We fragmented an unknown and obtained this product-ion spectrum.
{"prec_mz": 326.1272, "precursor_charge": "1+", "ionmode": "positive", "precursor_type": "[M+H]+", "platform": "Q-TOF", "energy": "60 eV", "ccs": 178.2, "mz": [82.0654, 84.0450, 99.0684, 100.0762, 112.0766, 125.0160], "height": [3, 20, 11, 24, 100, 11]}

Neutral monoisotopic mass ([M+H]+): 326.1272 - 1.0073 = 325.1199 Da
Mass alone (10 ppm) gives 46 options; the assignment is C15H20ClN3O3, error +1.9 ppm, RDBE 7.
Breaking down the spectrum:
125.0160 C7H6Cl+, loss of C8H15N3O3; chlorobenzyl
112.0766 C6H10NO+, loss of C9H11ClN2O2
100.0762 C5H10NO+, loss of C10H11ClN2O2; methylene-morpholinium
99.0684 C5H9NO+, loss of C10H12ClN2O2
84.0450 C4H6NO+, loss of C11H15ClN2O2
82.0654 C5H8N+, loss of C10H13ClN2O3
Fragment-to-structure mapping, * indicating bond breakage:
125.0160 *Cc1cccc(Cl)c1
112.0766 *CN1CCOC(C)C1*
100.0762 *C1C(C)OCCN1*
99.0684 *C1C(C)OCCN1*
The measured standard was (2R,3S)-4-({[(3-chlorophenyl)methyl]carbamoyl}methyl)-2-methylmorpholine-3-carboxamide (C15H20ClN3O3), SMILES CC1OCCN(CC(=O)NCc2cccc(Cl)c2)C1C(N)=O.
